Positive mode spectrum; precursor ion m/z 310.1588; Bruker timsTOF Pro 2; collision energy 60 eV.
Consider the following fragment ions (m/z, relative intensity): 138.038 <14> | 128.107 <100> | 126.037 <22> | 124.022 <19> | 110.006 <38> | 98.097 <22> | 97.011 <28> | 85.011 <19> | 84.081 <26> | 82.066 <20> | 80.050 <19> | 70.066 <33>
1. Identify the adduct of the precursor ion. [M+H]+
2. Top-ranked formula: C15H23N3O2S
3. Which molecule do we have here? 4-[2-(2-methylmorpholin-4-yl)ethyl]-1-(thiophen-2-yl)piperazin-2-one
4. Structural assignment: CC1CN(CCN2CCN(c3cccs3)C(=O)C2)CCO1
